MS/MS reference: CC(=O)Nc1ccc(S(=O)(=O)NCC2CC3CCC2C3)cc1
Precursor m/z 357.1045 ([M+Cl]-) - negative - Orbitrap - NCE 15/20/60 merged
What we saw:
63.9617:3 64.9695:3 133.0524:10 134.0602:26 149.0472:12 257.1646:4 321.1271:100 357.1037:38
